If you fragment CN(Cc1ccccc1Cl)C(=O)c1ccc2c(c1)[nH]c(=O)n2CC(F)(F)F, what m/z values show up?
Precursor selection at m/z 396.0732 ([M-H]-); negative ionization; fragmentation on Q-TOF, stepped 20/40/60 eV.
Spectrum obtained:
BIG PEAKS (over 30%): [328.067 / 376.068 / 396.074]
MID-SIZE PEAKS (5 to 30%): [127.031 / 298.076 / 356.062]
SMALL PEAKS (up to 5%): [116.038 / 126.023 / 146.029 / 172.052 / 194.030 / 202.043]
